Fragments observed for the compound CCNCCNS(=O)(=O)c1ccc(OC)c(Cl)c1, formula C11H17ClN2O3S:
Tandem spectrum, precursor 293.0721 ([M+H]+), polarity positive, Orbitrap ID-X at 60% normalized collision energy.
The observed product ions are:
44.049 / 100;
72.081 / 71;
77.038 / 25;
95.049 / 38;
125.987 / 36;
157.005 / 27;
159.021 / 22;
169.016 / 23
